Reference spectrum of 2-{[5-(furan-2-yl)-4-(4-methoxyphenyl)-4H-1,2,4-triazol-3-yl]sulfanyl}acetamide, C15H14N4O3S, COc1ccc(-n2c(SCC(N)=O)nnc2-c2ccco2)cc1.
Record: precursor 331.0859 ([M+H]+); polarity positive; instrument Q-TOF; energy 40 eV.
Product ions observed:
94.0290 | 1.00,
95.0130 | 0.89,
121.0402 | 0.73,
179.0282 | 0.45,
272.0494 | 0.37 C13H10N3O2S+,
149.0352 | 0.33,
200.0713 | 0.22,
214.0745 | 0.18,
93.0336 | 0.16 C6H5O+,
314.0594 | 0.14 C15H12N3O3S+,
199.0507 | 0.14,
274.0647 | 0.12 C13H12N3O2S+,
286.0648 | 0.11 C14H12N3O2S+,
244.0546 | 0.11 C12H10N3OS+,
107.0495 | 0.11 C7H7O+,
258.0694 | 0.10 C13H12N3OS+,
199.0866 | 0.07,
258.0333 | 0.06 C12H8N3O2S+,
243.0459 | 0.06,
219.0470 | 0.06
